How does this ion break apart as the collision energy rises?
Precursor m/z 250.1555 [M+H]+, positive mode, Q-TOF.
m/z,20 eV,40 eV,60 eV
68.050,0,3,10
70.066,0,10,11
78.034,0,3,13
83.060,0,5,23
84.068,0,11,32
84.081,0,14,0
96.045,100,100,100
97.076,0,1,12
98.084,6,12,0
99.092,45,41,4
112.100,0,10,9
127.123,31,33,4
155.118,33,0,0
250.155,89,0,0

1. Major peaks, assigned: 155.118 C8H15N2O+, 127.123 C7H15N2+, 99.092 C5H11N2+, 98.084 C5H10N2+, 97.076 C5H9N2+, 96.045 C5H6NO+, 84.081 C5H10N+, 84.068 C4H8N2+
2. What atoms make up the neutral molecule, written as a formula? C13H19N3O2
3. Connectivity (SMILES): CC(Oc1cccnc1)C(=O)N1CCNCC1C
